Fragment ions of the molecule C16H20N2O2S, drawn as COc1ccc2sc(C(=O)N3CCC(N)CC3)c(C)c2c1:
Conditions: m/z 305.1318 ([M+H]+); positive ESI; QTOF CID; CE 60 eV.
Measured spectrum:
Ion m/z | Abund | label
:--- | :--- | :---
90.0468 | 0.03 | 
134.0194 | 1.00 | C8H6S+
147.0275 | 0.04 | C9H7S+
162.0146 | 0.28 | C9H6OS+
177.0382 | 0.19 | C10H9OS+
205.0331 | 0.07 | C11H9O2S+
Ion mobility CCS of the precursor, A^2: 172.1
